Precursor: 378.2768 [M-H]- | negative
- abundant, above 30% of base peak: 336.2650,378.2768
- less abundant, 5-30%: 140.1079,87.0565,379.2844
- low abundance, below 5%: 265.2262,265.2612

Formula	C21H37N3O3
Fragments	336.2650 C19H34N3O2-, 265.2262 C16H29N2O-, 140.1079 C8H14NO-, 87.0565 C3H7N2O-
Smiles	CC(=O)N(C)CC(=O)NCC1CCC(CNC(=O)C2CCC(C)CC2)CC1
Instrument	Bruker timsTOF Pro 2
Collision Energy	20/40/60 eV combined
Ccs	208.3
